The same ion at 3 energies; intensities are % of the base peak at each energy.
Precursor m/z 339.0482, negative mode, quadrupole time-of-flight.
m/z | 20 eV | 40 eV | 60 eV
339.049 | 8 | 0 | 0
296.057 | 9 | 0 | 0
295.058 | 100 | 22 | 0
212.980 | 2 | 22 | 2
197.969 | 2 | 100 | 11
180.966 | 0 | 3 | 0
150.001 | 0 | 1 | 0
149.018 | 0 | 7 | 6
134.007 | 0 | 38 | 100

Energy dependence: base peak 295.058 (C13H15N2O2S2-) at low CE -> 134.007 (C7H4NS-) at high CE.
Adduct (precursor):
[M-H]-
Which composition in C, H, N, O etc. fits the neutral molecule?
C14H16N2O4S2
Give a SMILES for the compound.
CCC1C(C(=O)O)CCN1S(=O)(=O)c1cnc2ccsc2c1
